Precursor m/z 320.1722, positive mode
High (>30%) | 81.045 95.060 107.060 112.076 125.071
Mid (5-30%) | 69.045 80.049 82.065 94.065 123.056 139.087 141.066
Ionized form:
[M+H]+
Neutral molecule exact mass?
319.1644
Candidate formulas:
C15H21N5O3 (+1.5 ppm), C12H25ClF3N3O (+3.4 ppm), C15H24ClF2N3 (+7.0 ppm); 21 CHNOPSFCl formulas within 10 ppm
What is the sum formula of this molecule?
C15H21N5O3
What's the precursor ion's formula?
C15H22N5O3+
MS2 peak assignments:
125.071 C6H9N2O+, 112.076 C6H10NO+, 107.060 C6H7N2+
SMILES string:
Cn1c(CN2CCOC(Cn3cccn3)C2)cc(=O)n(C)c1=O
Name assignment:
1,3-dimethyl-6-({2-[(1H-pyrazol-1-yl)methyl]morpholin-4-yl}methyl)-1,2,3,4-tetrahydropyrimidine-2,4-dione
Instrument:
Bruker timsTOF Pro 2
Which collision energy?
60 eV
CCS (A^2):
169.1
